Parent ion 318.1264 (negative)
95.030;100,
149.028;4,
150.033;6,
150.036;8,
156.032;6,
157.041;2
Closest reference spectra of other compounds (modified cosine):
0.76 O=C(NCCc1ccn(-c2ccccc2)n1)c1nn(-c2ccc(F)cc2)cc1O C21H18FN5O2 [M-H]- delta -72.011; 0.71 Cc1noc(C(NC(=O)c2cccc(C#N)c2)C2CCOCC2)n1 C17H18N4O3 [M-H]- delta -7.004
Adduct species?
[M-H]-
What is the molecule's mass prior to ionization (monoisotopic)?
319.1332
Formulas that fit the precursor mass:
C16H18FN3O3 (+1.4 ppm), C10H19FN7O2P (+4.7 ppm), C9H21N9S2 (-7.7 ppm); 44 CHNOPSFCl formulas within 10 ppm
Chemical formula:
C16H18FN3O3
Label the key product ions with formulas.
156.032 C9H4N2O-; 95.030 C6H4F-
The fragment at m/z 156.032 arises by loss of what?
C7H13FNO2
Annotated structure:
O=C(NC1CCC(O)CC1)c1nn(-c2ccccc2F)cc1O
Instrument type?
Bruker timsTOF Pro 2
Which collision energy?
40 eV
CCS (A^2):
182.0
